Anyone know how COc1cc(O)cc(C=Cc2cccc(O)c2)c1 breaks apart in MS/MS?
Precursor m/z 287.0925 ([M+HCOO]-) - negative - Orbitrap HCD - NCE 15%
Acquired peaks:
44.9978,"47"
241.0861,"100" C15H13O3-
